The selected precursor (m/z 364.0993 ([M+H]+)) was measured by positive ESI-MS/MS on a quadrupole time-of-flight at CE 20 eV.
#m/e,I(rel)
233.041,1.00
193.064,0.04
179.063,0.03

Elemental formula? C18H15F2NO5
What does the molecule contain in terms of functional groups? carboxylic acid, amide, benzene ring, morpholine, aryl fluoride
Canonical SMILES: O=C(O)C1COCCN1C(=O)c1ccc(Oc2ccc(F)c(F)c2)cc1
